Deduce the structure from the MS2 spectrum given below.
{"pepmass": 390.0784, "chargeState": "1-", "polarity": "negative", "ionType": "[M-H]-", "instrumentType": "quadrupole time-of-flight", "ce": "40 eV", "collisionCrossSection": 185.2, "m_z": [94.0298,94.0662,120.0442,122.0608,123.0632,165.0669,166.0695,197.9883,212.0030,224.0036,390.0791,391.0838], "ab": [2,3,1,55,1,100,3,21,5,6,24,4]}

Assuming [M-H]-, subtracting the adduct gives 390.0784 + 1.0073 = 391.0857 Da for the neutral.
Taking C19H19Cl2N3O2 from the 161 candidates at 10 ppm (+0.6 ppm error, RDBE 11).
MS2 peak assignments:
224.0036 C11H8Cl2N-, loss of C8H10N2O2
212.0030 C10H8Cl2N-, loss of C9H10N2O2
197.9883 C9H6Cl2N-, loss of C10H12N2O2
165.0669 C8H9N2O2-, loss of C11H9Cl2N
122.0608 C7H8NO-, loss of C12H10Cl2N2O
Substructures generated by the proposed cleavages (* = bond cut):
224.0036 *CCc1c(C)[nH]c2c(Cl)ccc(Cl)c12
212.0030 *Cc1c(C)[nH]c2c(Cl)ccc(Cl)c12
197.9883 *c1c(C)[nH]c2c(Cl)ccc(Cl)c12
165.0669 *NC(=O)c1cc(CC)[nH]c(=O)c1
Note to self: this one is C(C)c1cc(C(=O)NCCc2c(C)[nH]c3c(Cl)ccc(Cl)c23)cc(=O)[nH]1, C19H19Cl2N3O2.
